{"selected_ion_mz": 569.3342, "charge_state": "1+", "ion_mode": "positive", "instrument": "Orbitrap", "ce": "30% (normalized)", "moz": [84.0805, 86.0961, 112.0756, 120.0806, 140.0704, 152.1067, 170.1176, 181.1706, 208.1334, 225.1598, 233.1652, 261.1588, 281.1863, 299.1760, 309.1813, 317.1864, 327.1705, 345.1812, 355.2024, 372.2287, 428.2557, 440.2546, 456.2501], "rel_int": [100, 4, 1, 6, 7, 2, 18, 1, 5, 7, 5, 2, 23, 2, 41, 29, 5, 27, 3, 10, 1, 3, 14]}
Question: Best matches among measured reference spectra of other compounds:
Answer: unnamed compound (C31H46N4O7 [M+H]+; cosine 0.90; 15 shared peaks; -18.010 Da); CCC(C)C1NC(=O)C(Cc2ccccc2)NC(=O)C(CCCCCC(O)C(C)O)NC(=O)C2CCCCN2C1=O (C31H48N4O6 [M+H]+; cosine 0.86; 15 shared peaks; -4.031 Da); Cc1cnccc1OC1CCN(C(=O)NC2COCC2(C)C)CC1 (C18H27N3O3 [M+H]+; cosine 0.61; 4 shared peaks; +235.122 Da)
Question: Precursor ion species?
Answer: [M+H]+
Question: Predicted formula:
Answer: C31H44N4O6
Question: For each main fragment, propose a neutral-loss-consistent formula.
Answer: 456.2501 C25H34N3O5+, 120.0806 C8H10N+, 84.0805 C5H10N+
Question: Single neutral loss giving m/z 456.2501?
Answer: C6H11NO
Question: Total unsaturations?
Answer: 12
Question: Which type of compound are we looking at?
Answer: Amino acids, peptides, and analogues
Question: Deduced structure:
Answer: C1(=O)NC(CC(C)C)C(=O)N2CCCCC2C(=O)NC(CCCCCC(=O)C2CO2)C(=O)NC1Cc1ccccc1
